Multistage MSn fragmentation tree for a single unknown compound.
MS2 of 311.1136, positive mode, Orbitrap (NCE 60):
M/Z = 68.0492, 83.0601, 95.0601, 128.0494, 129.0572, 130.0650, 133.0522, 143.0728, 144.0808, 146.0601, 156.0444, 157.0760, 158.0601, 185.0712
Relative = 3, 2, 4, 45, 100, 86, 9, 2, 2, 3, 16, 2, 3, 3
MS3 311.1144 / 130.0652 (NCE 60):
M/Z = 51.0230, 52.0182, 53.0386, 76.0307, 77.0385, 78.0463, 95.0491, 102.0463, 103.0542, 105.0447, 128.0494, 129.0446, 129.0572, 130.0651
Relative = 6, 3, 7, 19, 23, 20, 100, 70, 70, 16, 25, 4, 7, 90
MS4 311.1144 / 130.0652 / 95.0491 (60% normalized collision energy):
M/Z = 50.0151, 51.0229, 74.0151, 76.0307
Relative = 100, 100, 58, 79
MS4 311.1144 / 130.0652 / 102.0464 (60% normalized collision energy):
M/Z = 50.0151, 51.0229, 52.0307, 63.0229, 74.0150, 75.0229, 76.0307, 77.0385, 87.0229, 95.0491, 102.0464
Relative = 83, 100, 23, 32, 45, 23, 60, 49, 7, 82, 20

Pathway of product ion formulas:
C16H15N4O3+, minus C7H7N3O3 gives C9H8N+, minus CH2N gives C8H6+
- Fragmented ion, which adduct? [M+H]+
- What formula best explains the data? C16H14N4O3
- Deduced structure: O=C(c1ccnc2ccccc12)N1CCN2C(=O)NC(=O)C2C1
